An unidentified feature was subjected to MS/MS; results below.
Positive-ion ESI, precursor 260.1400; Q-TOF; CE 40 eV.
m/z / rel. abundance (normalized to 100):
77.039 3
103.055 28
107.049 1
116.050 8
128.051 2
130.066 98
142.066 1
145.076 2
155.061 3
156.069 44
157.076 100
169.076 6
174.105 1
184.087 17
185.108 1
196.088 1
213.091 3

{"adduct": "[M+H]+", "formula": "C14H17N3O2", "smiles": "CCOCC(=O)NCc1ccccc1-n1ccnc1", "name": "2-ethoxy-N-{[2-(1H-imidazol-1-yl)phenyl]methyl}acetamide"}
